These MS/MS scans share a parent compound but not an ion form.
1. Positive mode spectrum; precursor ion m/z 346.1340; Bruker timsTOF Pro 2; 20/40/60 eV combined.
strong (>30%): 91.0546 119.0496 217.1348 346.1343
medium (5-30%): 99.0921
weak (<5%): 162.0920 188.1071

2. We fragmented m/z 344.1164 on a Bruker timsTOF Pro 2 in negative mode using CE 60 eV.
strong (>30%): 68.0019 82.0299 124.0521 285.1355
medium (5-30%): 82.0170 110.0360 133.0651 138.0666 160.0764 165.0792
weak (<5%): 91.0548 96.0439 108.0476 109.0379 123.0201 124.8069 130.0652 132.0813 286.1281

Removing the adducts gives 345.1267 from 346.1340 as [M+H]+; 345.1237 from 344.1164 as [M-H]-.
Q: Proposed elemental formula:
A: C16H19N5O2S
Q: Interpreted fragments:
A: from the [M-H]- precursor, 160.0764 C10H10NO-, 138.0666 C6H8N3O-, 133.0651 C9H9O-, 82.0299 C4H4NO-, 68.0019 C2N2O-
Q: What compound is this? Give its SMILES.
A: Cc1ccc(C(=O)N2CCN(CC(=O)Nc3nncs3)CC2)cc1
